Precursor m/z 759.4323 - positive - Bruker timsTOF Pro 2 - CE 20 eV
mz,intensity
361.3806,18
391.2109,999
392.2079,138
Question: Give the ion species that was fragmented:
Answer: [2M+Na]+
Question: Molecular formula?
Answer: C21H28N4O2
Question: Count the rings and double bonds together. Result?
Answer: 10
